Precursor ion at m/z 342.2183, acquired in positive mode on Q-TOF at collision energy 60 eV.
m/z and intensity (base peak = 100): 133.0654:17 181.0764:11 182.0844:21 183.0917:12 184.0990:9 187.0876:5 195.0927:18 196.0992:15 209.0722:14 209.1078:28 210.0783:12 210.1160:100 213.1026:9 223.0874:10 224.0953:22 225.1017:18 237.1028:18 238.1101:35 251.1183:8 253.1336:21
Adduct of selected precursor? [M+H]+
Exact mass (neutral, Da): 341.2103
Molecular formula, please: C20H27N3O2
Which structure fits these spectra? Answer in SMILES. C(O)(CC)CN1CCC(c2nccc(-c3ccc(OC)cc3)n2)CC1
